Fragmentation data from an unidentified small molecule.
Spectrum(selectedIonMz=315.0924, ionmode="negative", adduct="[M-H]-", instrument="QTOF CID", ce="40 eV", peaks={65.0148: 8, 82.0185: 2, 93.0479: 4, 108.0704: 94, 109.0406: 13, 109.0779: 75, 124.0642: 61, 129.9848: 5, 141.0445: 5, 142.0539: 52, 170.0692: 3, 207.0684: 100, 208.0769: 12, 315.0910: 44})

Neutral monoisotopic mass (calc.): 316.0994. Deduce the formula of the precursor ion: C15H15N4O2S-. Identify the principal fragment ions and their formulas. 142.0539 C9H6N2-, 129.9848 C3H2N2O2S-, 109.0779 C6H9N2-, 108.0704 C6H8N2-, 65.0148 C3HN2-. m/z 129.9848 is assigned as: C3H2N2O2S-. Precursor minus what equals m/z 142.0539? C6H9N2O2S. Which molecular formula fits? C15H16N4O2S. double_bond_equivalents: 10. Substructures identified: aniline nitrogen, sulfonamide, benzene ring, pyridine, imidazole. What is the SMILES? n1(C(C)C)cnc(S(=O)(=O)Nc2ccc3ncccc3c2)c1.
